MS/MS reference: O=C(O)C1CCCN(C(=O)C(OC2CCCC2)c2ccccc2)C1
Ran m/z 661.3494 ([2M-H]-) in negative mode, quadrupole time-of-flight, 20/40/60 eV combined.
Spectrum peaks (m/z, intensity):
97.066 | 5 = C6H9O- / 128.072 | 15 = C6H10NO2- / 175.113 | 4 = C12H15O- / 286.182 | 8 = C18H24NO2- / 330.172 | 100 = C19H24NO4-
